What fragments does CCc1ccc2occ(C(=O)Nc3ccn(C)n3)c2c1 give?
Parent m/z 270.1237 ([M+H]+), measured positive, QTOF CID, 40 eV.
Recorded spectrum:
>30% | 173.0608 [C11H9O2+],252.1136 [C15H14N3O+]
5-30% | 91.0553 [C7H7+],96.0566 [C4H6N3+],115.0553 [C9H7+],124.0512 [C5H6N3O+],130.0423,237.0906 [C14H11N3O+]
